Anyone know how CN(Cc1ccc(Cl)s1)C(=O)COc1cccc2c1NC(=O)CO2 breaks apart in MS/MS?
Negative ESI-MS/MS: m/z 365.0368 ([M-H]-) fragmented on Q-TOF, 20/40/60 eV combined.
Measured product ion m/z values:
124.0223 (100, C6H6NS-), 162.0202 (25, C8H4NO3-), 164.0348 (24, C8H6NO3-), 134.0245 (17, C7H4NO2-), 365.0381 (15, C16H14ClN2O4S-), 122.0246 (9, C6H4NO2-), 107.9912 (9, C5H2NS-), 123.0142 (6)
